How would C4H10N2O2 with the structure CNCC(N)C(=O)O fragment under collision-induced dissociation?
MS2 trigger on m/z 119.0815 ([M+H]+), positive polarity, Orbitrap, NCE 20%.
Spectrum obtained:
mz,intensity,formula
42.034,6,C2H4N+
44.050,100,C2H6N+
56.050,16,C3H6N+
70.029,2,C3H4NO+
73.076,19,C3H9N2+
76.039,27,C2H6NO2+
88.039,30,C3H6NO2+
102.055,56,C4H8NO2+
119.082,15,C4H11N2O2+
